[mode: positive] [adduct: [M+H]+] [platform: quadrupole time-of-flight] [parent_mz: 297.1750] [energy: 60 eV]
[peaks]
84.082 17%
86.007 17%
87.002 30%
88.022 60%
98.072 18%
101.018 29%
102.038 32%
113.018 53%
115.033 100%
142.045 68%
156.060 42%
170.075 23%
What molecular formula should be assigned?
C14H24N4OS
What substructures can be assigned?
amide
Tentative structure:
CCCCC(=O)N1CCCN(c2nc(CC)ns2)CC1
